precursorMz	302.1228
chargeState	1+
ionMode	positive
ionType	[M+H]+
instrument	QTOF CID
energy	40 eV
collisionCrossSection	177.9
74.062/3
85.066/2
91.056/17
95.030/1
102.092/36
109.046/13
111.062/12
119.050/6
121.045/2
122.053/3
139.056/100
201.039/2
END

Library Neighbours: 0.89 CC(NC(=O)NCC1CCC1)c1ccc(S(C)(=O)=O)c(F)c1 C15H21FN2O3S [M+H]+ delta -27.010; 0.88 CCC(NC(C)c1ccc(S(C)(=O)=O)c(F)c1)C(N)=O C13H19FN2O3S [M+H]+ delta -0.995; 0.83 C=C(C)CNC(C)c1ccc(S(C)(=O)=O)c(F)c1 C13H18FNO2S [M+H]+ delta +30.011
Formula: C14H20FNO3S
Precursor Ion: C14H21FNO3S+
Smiles: CCCCC(=O)NC(C)c1ccc(S(C)(=O)=O)c(F)c1
